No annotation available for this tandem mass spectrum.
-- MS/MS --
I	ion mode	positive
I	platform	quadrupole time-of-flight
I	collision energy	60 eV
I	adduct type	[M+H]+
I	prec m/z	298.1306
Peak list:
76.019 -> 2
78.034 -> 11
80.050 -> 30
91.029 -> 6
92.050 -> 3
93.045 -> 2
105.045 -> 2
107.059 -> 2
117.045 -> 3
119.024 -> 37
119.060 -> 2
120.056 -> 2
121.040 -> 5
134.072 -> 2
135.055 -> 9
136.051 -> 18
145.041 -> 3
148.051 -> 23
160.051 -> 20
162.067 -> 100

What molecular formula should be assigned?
C15H15N5O2
What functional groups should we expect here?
amide; lactam; aniline nitrogen; pyridine; piperazine
In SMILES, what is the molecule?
O=C1CN(c2ccc(NC(=O)c3ccccn3)cn2)CCN1
